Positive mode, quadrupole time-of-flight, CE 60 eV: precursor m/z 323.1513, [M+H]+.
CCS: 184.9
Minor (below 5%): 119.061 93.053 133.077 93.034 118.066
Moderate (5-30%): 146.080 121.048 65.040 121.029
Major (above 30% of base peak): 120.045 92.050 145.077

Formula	C18H18N4O2
Rdbe	12
Smiles	CC(=O)Nc1ccc(C(=O)NCCc2nc3ccccc3[nH]2)cc1
